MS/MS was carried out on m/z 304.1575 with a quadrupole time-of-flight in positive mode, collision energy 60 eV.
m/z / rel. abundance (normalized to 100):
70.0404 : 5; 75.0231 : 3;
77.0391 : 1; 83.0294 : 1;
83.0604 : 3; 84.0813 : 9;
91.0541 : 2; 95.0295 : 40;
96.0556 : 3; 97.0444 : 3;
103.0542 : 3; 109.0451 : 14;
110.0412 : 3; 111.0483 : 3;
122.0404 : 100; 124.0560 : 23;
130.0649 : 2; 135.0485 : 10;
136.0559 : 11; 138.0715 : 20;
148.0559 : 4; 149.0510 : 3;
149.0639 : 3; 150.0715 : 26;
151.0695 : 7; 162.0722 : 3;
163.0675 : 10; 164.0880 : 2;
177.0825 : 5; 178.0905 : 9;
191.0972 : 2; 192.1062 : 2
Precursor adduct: [M+H]+. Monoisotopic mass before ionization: 303.1495. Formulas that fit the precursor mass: C14H25NO4S (-0.7 ppm), C15H18FN5O (+2.3 ppm), C15H21N5S (-5.1 ppm), C9H20F3N5O3 (-5.3 ppm); 21 CHNOPSFCl formulas within 10 ppm. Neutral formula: C15H18FN5O. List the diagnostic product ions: 109.0451 = fluorobenzyl. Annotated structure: C1CN(C(=O)C(C)n2cncn2)CCN1c1ccc(F)cc1.
